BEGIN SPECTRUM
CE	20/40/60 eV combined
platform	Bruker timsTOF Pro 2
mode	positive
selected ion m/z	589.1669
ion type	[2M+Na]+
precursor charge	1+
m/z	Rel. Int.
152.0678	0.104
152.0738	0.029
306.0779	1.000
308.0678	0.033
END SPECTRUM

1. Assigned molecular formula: C13H17NO4S
2. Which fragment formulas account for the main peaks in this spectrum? 306.0779 C13H17NNaO4S+; 152.0678 C6H11NNaO2+
3. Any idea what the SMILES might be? O=C(O)CC(NC(=O)C1CCCCO1)c1cccs1
